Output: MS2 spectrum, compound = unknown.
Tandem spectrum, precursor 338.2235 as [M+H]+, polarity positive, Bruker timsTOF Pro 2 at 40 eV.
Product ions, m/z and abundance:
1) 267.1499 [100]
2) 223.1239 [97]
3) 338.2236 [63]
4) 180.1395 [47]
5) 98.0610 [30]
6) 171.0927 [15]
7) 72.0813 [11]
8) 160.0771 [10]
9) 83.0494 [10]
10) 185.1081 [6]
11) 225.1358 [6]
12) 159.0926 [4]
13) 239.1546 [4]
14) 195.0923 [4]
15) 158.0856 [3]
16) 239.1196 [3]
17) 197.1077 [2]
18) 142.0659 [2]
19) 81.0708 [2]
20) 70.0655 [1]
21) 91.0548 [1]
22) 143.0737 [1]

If [M+H]+ is correct, the neutral compound is 338.2235 - 1.0073 = 337.2162 Da.
Entry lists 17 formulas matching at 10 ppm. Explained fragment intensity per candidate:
C21H27N3O +2.4 ppm, 98%
C19H32NO2P -2.5 ppm, 93%
C20H32ClNO -3.0 ppm, 84%
C11H25F2N9O +3.6 ppm, 89%
C13H31N5O3S +4.3 ppm, 72%
On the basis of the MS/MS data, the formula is C21H27N3O (+2.4 ppm; 10 rings and double bonds).
The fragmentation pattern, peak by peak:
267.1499 C17H19N2O+, loss of pyrrolidine (C4H9N)
223.1239 C15H15N2+, loss of C6H13NO
180.1395 C11H18NO+, loss of C10H10N2
171.0927 C11H11N2+, loss of C10H17NO
98.0610 C5H8NO+, loss of C16H20N2
Final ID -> c1(C)cc(N2CCC(CC(=O)N3CCCC3)CC2)nc2ccccc12 | C21H27N3O
